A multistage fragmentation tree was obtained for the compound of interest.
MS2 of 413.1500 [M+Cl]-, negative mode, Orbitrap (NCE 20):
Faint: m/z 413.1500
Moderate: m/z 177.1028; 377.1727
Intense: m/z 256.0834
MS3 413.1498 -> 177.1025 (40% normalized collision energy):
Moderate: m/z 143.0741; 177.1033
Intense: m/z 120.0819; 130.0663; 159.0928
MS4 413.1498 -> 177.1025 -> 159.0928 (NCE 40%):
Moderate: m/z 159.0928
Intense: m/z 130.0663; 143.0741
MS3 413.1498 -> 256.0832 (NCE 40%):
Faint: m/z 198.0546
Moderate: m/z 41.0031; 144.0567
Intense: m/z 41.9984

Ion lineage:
C20H22ClN6O2- -(C10H9ClN4O)-> C10H13N2O- -(H2O)-> C10H11N2-
C20H22ClN6O2- -(C8H12ClN)-> C12H10N5O2-
Molecular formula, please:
C20H22N6O2
Can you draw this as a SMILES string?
Cc1cccc(C)c1NC(=O)CNC(=O)NCc1ccnc(-n2ccnc2)c1
